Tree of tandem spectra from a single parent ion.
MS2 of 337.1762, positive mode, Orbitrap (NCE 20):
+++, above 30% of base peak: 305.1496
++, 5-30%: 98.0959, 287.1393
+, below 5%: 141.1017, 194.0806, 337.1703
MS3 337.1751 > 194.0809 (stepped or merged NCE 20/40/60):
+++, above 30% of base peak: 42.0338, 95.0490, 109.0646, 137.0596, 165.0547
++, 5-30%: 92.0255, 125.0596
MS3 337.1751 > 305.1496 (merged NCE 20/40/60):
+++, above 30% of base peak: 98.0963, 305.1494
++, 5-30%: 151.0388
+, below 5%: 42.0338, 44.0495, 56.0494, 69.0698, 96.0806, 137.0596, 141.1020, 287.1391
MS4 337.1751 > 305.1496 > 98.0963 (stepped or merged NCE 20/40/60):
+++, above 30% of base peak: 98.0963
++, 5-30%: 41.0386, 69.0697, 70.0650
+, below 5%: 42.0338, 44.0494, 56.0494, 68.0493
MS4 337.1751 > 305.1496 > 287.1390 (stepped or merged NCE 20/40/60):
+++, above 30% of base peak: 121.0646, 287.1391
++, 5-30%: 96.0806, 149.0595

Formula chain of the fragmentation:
C17H25N2O5+ -(C7H13NO2)-> C10H12NO3+
C17H25N2O5+ -(CH4O)-> C16H21N2O4+ -(C10H9NO4)-> C6H12N+
C17H25N2O5+ -(CH4O)-> C16H21N2O4+ -(H2O)-> C16H19N2O3+
adduct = [M+H]+
formula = C17H24N2O5
smiles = O=C(OC)N1CCC(CNC(=O)COc2cccc(OC)c2)CC1
name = methyl 4-((2-(3-methoxyphenoxy)acetamido)methyl)piperidine-1-carboxylate
